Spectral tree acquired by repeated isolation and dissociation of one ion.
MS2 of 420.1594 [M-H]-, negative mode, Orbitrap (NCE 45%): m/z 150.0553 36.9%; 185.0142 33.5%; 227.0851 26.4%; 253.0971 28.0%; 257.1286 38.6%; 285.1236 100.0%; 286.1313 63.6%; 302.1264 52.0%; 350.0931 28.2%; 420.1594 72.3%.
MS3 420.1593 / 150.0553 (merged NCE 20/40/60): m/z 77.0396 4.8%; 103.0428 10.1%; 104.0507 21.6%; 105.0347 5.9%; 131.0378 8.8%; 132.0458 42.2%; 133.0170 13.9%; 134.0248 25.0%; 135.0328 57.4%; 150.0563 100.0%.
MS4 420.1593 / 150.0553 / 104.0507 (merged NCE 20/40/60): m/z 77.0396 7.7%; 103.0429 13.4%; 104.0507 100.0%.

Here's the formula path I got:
C20H26N3O5S-, minus C12H18N2O3S gives C8H8NO2-, minus CH2O2 gives C7H6N-
Formula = C20H27N3O5S
Smiles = O(C)c1ccc(OC)cc1CNC(=O)c1[nH]c(C)c(S(=O)(=O)N2CCCC2)c1C
Name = N-[(2,5-DIMETHOXYPHENYL)METHYL]-3,5-DIMETHYL-4-(PYRROLIDINE-1-SULFONYL)-1H-PYRROLE-2-CARBOXAMIDE
